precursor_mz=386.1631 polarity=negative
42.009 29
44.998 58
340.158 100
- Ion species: [M+HCOO]-
- So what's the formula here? C18H20FN5O
- Report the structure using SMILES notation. CCCn1nnnc1NCc1ccccc1OCc1ccc(F)cc1
- MS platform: Orbitrap ID-X
- CE: merged NCE 15/20/60
